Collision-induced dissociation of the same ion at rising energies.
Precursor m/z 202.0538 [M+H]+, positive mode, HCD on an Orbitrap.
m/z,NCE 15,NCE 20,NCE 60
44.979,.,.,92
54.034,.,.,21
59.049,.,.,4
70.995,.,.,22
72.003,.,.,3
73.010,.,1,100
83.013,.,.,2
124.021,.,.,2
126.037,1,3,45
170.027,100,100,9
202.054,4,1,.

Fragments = 170.027 C7H8NO2S+; 126.037 C6H8NS+
Formula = C8H11NO3S
Smiles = COC(C)c1nc(C)c(C(=O)O)s1
